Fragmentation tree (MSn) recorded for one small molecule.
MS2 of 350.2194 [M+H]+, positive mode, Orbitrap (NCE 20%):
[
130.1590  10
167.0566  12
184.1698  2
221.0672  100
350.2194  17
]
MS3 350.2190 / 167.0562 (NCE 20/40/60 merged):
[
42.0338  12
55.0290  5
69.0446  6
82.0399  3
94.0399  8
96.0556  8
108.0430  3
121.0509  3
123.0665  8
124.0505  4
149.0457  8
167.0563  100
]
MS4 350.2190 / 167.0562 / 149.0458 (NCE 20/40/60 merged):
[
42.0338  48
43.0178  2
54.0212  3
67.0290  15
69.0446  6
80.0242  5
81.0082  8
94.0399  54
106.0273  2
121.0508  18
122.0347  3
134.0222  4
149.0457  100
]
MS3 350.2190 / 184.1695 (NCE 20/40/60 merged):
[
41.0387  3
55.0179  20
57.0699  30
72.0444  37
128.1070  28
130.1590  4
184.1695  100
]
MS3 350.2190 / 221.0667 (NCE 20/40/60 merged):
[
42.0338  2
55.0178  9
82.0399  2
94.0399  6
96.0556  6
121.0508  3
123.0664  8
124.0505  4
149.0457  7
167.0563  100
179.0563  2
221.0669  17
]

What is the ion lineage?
C17H28N5O3+, minus C11H21NO gives C6H7N4O2+, minus H2O gives C6H5N4O+
C17H28N5O3+, minus C6H6N4O2 gives C11H22NO+
C17H28N5O3+, minus C8H19N gives C9H9N4O3+
1. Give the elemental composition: C17H27N5O3
2. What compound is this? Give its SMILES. c1(=O)n(CCC(=O)N(CC(C)C)CC(C)C)c(=O)c2[nH]cnc2n1C
